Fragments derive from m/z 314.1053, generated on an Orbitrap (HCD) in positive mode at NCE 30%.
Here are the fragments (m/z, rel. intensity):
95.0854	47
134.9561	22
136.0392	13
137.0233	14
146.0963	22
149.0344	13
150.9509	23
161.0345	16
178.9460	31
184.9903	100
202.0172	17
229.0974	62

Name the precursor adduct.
[M+H]+
So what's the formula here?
C14H19NO5S
Deduced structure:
CC(C)C(C)CC(=O)NS(=O)(=O)c1ccc2c(c1)OCO2
